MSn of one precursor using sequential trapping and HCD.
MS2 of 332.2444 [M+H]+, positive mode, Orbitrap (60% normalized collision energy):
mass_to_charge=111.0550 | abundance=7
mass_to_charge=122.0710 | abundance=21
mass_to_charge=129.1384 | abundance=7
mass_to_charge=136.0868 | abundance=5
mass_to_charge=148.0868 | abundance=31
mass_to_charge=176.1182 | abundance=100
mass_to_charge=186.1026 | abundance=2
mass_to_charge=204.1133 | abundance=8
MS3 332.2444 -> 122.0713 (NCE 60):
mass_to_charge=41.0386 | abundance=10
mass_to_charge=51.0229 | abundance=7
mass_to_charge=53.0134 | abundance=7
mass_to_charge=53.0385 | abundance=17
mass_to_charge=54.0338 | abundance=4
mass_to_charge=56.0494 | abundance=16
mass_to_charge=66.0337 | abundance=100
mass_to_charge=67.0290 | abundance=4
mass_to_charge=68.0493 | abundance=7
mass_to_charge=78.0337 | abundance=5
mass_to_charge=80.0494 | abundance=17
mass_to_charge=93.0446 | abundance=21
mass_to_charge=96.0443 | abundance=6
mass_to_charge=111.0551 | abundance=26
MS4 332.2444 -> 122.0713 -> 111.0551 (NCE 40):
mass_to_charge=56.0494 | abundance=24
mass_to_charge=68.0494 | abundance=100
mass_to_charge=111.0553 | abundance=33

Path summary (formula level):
C18H30N5O+ -(C12H22N2O)-> C6H8N3+
1. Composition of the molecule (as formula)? C18H29N5O
2. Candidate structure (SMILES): CCCN1CCN(C(=O)C2CCCN(c3nccc(C)n3)C2)CC1
3. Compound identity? 4-METHYL-2-[3-(4-PROPYLPIPERAZINE-1-CARBONYL)PIPERIDIN-1-YL]PYRIMIDINE
